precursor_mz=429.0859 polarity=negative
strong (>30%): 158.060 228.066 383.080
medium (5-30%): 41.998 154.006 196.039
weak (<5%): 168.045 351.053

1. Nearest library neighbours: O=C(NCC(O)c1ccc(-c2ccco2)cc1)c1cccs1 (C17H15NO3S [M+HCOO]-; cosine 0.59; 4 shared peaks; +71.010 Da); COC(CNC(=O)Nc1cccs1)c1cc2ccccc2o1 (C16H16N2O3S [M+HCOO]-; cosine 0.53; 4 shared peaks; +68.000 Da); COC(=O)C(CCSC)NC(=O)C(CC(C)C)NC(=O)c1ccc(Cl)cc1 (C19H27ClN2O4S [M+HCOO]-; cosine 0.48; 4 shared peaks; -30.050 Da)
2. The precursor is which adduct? [M+HCOO]-
3. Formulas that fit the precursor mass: C20H17ClN2O4 (0.0 ppm), C9H15F3N10S2 (+0.6 ppm), C17H19F2N2O2PS (+1.1 ppm), C11H23Cl2FN2O7 (+2.8 ppm), C15H17ClF4N2O3 (+3.4 ppm); 86 CHNOPSFCl formulas within 5 ppm
4. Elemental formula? C20H17ClN2O4
5. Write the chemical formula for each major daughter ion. 383.080 C20H16ClN2O4-, 228.066 C13H10NO3-, 196.039 C12H6NO2-, 41.998 CNO-
6. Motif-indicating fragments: 41.998 = cyanate
7. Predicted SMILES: Clc1ccc(C(=O)NC(Cc2cc(=O)[nH]c3ccccc23)C(=O)OC)cc1
8. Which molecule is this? Rebamipide methyl ester
9. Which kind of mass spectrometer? Orbitrap ID-X
10. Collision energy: NCE 15/20/60 merged
